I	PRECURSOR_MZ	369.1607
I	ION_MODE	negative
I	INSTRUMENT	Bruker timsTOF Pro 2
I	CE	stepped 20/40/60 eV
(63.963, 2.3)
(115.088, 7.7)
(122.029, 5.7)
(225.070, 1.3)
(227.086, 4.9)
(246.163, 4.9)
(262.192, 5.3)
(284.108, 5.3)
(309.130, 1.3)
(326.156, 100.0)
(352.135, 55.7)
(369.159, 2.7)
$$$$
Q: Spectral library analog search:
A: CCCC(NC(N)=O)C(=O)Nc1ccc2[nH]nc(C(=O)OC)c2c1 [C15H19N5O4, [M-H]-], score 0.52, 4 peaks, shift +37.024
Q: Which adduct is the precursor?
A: [M-H]-
Q: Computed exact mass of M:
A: 370.1675
Q: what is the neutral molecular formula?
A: C16H26N4O4S
Q: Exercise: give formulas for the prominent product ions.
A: 352.135 C16H22N3O4S-, 326.156 C15H24N3O3S-, 284.108 C12H18N3O3S-, 227.086 C10H15N2O2S-, 122.029 C3H8NO2S-, 115.088 C5H11N2O-
Q: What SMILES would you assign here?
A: CCCC(NC(N)=O)C(=O)NCc1cccc(S(=O)(=O)NC(C)C)c1
